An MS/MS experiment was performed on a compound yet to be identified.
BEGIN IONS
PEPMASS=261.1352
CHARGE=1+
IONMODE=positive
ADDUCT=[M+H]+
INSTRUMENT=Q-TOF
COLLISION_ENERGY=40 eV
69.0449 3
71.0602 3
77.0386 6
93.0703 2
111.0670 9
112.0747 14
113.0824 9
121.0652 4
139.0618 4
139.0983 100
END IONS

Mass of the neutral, [M+H]+ basis: 261.1352 - 1.0073 = 260.1279 Da
Formula: C13H16N4O2, +2.3 ppm, RDBE 8 (one of 11 candidates at 10 ppm).
Can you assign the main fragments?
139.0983 C6H11N4+, loss of C7H6O2
139.0618 C5H7N4O+, loss of C8H10O
121.0652 C8H9O+, loss of C5H8N4O
113.0824 C4H9N4+, loss of C9H8O2
111.0670 C4H7N4+, loss of C9H10O2
77.0386 C6H5+, loss of C7H12N4O2; phenyl
Substructure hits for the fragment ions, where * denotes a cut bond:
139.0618 *C(=O)Nc1nc(C)nn1C
121.0652 *C(C)Oc1ccccc1
113.0824 *Nc1nc(C)nn1C
111.0670 *Nc1nc(C)nn1C
Taken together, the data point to Cc1nc(NC(=O)C(C)Oc2ccccc2)n(C)n1 (C13H16N4O2).
